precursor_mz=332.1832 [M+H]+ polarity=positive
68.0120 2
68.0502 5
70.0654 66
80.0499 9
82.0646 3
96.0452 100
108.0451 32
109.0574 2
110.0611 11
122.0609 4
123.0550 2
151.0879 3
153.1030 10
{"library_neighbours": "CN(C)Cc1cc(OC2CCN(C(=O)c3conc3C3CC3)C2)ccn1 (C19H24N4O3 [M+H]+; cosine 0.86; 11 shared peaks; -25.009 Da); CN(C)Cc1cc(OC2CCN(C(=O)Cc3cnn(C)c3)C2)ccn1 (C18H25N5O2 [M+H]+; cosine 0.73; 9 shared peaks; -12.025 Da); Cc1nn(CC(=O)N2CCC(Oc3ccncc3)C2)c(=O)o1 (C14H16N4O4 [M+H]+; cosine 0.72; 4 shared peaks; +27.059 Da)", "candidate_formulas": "C15H21N7O2 (+0.8 ppm), C12H25ClF3N5 (+2.6 ppm), C20H23F2NO (+3.5 ppm), C9H23F2N7O4 (-6.1 ppm), C10H27FN5O4P (-7.7 ppm); 30 CHNOPSFCl formulas within 10 ppm", "formula": "C15H21N7O2", "fragments": "108.0451 C6H6NO+, 96.0452 C5H6NO+, 70.0654 C4H8N+", "diagnostic_ions": "70.0654 = pyrrolinium (proline/pyrrolidine immonium)", "smiles": "n1(CC(=O)N2CCC(Oc3ccnc(CN(C)C)c3)C2)cnnn1", "instrument": "Bruker timsTOF Pro 2", "collision_energy": "60 eV", "ccs": "168.2"}
